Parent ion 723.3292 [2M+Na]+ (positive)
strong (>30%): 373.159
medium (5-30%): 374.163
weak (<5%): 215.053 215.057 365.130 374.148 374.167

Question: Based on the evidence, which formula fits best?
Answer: C15H22N6O4
Question: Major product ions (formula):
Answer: 373.159 C15H22N6NaO4+
Question: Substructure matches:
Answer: tertiary amine, carbamate, piperazine, imidazole, pyrimidine
Question: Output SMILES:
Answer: CCOC(=O)N1CCN(Cc2nc3c([nH]2)c(=O)n(C)c(=O)n3C)CC1
Question: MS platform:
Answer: Bruker timsTOF Pro 2
Question: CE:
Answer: 20 eV
Question: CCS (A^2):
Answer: 256.2
